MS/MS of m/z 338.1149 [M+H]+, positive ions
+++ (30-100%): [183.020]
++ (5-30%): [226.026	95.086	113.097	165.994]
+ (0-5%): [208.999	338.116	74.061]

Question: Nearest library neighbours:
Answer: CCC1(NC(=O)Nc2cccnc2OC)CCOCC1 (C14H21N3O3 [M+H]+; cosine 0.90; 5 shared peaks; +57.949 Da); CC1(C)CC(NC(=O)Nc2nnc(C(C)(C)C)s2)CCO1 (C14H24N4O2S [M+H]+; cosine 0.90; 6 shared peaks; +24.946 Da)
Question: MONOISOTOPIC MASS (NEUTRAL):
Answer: 337.1072
Question: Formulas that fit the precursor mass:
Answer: C15H16FN3O5 (+0.7 ppm), C13H18F3N3O2S (+1.3 ppm), C18H15F4NO (-4.0 ppm); 69 CHNOPSFCl formulas within 10 ppm
Question: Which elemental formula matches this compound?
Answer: C13H18F3N3O2S
Question: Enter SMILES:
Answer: CC1(C)CC(NC(=O)NCc2nc(C(F)(F)F)cs2)CCO1
Question: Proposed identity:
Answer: 1-(2,2-dimethyloxan-4-yl)-3-{[4-(trifluoromethyl)-1,3-thiazol-2-yl]methyl}urea
Question: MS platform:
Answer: Bruker timsTOF Pro 2
Question: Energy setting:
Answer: 20 eV
Question: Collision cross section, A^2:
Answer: 170.2
